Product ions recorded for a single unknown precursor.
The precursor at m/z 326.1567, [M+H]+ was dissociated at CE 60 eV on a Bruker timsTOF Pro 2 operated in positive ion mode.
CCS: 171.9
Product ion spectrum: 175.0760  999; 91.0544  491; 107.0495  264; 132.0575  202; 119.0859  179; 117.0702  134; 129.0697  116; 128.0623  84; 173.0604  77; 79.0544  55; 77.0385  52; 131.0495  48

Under [M+H]+, neutral M equals 326.1567 - 1.0073 = 325.1494 Da.
Of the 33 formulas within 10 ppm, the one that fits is C17H21F2NO3 (+1.5 ppm, RDBE 7).
My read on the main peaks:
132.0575 C9H8O+, loss of C8H14F2NO2
129.0697 C10H9+, loss of C7H13F2NO3
128.0623 C10H8+, loss of C7H14F2NO3
119.0859 C9H11+, loss of C8H11F2NO3
117.0702 C9H9+, loss of C8H13F2NO3
107.0495 C7H7O+, loss of C10H15F2NO2
91.0544 C7H7+, loss of C10H15F2NO3; benzyl/tropylium
Possible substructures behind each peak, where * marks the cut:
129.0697 *c1ccc2c(c1*)CCCC2
128.0623 *c1ccc2c(c1*)CCCC2
These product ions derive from O=C(c1ccc2c(c1O)CCCC2)N1CCC(F)(F)C(CO)C1, molecular formula C17H21F2NO3.
